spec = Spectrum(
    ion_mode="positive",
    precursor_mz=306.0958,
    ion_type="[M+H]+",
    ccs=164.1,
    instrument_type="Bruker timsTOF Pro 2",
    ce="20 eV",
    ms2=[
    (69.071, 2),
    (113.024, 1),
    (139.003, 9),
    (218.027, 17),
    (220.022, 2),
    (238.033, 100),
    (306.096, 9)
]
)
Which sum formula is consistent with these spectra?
C13H14F3NO4
Structure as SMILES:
O=C(O)c1coc(C(=O)N(CC2CCC2)CC(F)(F)F)c1
Substance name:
5-[(cyclobutylmethyl)(2,2,2-trifluoroethyl)carbamoyl]furan-3-carboxylic acid
